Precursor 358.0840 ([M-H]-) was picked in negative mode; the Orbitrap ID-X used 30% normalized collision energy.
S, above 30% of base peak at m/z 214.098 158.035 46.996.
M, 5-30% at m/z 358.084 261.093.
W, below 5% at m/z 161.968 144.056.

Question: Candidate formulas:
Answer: C15H16F3N3O2S (-0.7 ppm), C14H19Cl2N5O2 (-0.8 ppm), C12H23ClFN3O2S2 (+2.4 ppm), C10H14FN9O3S (-3.2 ppm), C10H11F6N7O (-4.6 ppm); 56 CHNOPSFCl formulas within 5 ppm
Question: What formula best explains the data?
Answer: C15H16F3N3O2S
Question: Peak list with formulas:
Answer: 261.093 C13H15N3OS-; 214.098 C12H12N3O-; 158.035 C8H4N3O-; 46.996 CH3S-
Question: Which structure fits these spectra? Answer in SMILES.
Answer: CSCC(C)(C)C(=O)Nc1ccc(-c2noc(C(F)(F)F)n2)cc1
